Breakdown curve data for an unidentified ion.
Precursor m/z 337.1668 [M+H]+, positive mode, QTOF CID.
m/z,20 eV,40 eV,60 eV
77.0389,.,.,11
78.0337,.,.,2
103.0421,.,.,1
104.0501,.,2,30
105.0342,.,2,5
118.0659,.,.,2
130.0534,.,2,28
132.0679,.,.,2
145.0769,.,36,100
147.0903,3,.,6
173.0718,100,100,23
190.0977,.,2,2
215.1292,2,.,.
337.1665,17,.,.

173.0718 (C10H9N2O+) rules the low-energy spectrum, and 145.0769 (C9H9N2+) rules the high-energy one.
Fragments	173.0718 C10H9N2O+, 145.0769 C9H9N2+, 130.0534 C8H6N2+, 104.0501 C7H6N+, 77.0389 C6H5+
Formula	C19H20N4O2
Smiles	Cc1nc2cc(C(=O)NCCNC(=O)c3ccccc3)ccc2n1C
Name	N-{2-[(1,2-dimethyl-1H-1,3-benzodiazol-5-yl)formamido]ethyl}benzamide
